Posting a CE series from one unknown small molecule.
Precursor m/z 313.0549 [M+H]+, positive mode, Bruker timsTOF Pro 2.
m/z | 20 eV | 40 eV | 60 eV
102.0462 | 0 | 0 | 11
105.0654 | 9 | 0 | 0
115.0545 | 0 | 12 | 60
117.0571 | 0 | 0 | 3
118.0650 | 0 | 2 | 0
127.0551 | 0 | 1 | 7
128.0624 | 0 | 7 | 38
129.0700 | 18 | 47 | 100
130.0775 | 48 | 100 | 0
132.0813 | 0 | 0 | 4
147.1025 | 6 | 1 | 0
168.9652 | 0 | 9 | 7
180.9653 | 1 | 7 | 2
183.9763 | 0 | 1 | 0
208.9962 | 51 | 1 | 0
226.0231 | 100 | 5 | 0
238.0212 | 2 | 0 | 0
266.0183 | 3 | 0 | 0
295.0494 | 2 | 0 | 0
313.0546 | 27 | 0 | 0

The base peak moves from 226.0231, C10H13BrN+, at the lowest energy to 129.0700, C10H9+, at the highest.
Label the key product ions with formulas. 226.0231 C10H13BrN+, 208.9962 C10H10Br+, 130.0775 C10H10+, 129.0700 C10H9+, 128.0624 C10H8+, 115.0545 C9H7+. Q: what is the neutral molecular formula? C13H17BrN2O2. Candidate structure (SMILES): NC(CO)C(=O)NCC1(c2ccccc2Br)CC1.
